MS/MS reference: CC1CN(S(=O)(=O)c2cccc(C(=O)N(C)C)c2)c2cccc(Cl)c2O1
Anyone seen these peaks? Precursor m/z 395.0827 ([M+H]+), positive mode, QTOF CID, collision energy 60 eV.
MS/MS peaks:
  picco 76.0313: 0.12 "C6H4+"
  picco 77.0388: 0.07 "C6H5+"
  picco 99.0003: 0.11 "C5H4Cl+"
  picco 104.0264: 0.45
  picco 105.0338: 0.20 "C7H5O+"
  picco 126.9953: 0.11
  picco 142.0061: 0.07 "C6H5ClNO+"
  picco 146.0608: 0.14 "C9H8NO+"
  picco 149.0844: 0.65
  picco 154.0065: 1.00 "C7H5ClNO+"
  picco 167.0142: 0.12
  picco 182.0377: 0.08 "C9H9ClNO+"
CCS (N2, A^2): 181.1
